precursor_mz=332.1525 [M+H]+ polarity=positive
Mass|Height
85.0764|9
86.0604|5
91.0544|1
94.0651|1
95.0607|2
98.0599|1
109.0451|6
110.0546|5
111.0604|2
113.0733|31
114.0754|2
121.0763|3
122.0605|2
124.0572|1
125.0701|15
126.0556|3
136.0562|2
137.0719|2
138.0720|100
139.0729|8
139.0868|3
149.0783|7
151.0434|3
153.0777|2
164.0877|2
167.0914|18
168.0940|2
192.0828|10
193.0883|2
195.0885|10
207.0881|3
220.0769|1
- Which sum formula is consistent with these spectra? C16H18FN5O2
- Fragment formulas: 195.0885 C8H11N4O2+, 192.0828 C11H11FNO+, 138.0720 C8H9FN+
- Is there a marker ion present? 109.0451 = fluorobenzyl
- Inferred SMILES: Cc1cc(N2CC(C(=O)Nc3nnn(C)c3C)CC2=O)ccc1F
- Which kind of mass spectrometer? Bruker timsTOF Pro 2
- CE: 40 eV
- Collision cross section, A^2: 179.8
